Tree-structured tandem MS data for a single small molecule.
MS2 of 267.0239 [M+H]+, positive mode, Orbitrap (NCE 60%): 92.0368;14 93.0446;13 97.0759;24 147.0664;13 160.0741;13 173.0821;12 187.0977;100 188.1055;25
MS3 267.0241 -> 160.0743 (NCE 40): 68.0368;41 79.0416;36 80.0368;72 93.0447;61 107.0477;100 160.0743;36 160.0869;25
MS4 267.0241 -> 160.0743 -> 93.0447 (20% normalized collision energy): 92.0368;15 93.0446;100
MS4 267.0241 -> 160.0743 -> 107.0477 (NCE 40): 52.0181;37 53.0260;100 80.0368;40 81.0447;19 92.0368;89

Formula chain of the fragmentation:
C10H12BrN4+ -(C2H4Br)-> C8H8N4+ -(C3H3N2)-> C5H5N2+
C10H12BrN4+ -(C2H4Br)-> C8H8N4+ -(C3H3N)-> C5H5N3+
Question: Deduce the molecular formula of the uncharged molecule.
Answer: C10H11BrN4
Question: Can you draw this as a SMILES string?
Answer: C1CCCn2c1nnc2-c1cc(Br)c[nH]1
